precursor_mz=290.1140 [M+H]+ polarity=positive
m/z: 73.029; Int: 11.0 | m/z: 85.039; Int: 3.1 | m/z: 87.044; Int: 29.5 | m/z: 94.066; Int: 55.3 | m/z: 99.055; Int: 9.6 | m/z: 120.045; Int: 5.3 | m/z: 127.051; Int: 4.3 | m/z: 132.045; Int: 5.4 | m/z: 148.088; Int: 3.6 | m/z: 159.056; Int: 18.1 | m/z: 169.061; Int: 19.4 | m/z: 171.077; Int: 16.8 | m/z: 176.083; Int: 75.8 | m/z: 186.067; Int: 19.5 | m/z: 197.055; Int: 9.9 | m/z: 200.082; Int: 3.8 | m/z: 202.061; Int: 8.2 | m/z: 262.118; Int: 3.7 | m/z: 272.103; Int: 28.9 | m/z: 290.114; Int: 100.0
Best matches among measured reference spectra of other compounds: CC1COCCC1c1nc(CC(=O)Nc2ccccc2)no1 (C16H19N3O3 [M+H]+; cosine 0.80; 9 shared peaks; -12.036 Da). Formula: C14H15N3O4. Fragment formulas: 176.083 C9H10N3O+; 94.066 C6H8N+; 87.044 C4H7O2+. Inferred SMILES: O=C(Cc1noc(C2COCCO2)n1)Nc1ccccc1. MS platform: Bruker timsTOF Pro 2. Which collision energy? 20 eV. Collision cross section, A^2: 168.6.
